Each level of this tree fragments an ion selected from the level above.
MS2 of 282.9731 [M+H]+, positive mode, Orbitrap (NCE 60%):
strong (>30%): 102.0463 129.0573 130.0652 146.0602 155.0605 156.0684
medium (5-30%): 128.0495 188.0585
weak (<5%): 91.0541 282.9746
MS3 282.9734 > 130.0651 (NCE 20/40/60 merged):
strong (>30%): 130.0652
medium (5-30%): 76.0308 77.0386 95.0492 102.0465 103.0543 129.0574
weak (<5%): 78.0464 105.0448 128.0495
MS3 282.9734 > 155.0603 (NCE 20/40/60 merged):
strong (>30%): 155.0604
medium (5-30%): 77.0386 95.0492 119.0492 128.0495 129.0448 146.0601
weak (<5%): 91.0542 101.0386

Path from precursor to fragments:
C10H8IN2+ -(HI)-> C10H7N2+
{"formula": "C10H7IN2", "class": "Organoheterocyclic compounds > Diazines > Pyrimidines and pyrimidine derivatives", "smiles": "Ic1cc(-c2ccccc2)ncn1", "name": "4-iodo-6-phenylpyrimidine"}
